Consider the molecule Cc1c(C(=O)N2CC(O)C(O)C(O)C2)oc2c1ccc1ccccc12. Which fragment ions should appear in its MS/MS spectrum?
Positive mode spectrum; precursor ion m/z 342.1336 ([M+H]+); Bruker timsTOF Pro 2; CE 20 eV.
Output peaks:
Tall (30-100%):
209.0607 / 342.1340
Medium (5-30%):
116.0710 / 160.0611 / 98.0600
Short (0-5%):
324.1227 / 142.0505
